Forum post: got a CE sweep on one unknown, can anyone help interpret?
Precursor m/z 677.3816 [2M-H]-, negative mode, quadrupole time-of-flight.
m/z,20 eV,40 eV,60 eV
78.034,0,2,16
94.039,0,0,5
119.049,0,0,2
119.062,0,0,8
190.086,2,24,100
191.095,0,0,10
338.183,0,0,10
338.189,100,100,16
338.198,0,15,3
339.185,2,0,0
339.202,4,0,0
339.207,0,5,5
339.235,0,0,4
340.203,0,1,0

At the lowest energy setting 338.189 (C20H24N3O2-) is the base peak; at the highest, 190.086 (C11H12NO2-) is.
- Determine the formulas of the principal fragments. 338.189 C20H24N3O2-; 190.086 C11H12NO2-; 78.034 C5H4N-
- Anyone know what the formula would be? C20H25N3O2
- Name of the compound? N-[4-(4-hydroxyphenyl)butan-2-yl]-2-(pyridin-4-yl)pyrrolidine-1-carboxamide
- Putative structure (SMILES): CC(CCc1ccc(O)cc1)NC(=O)N1CCCC1c1ccncc1
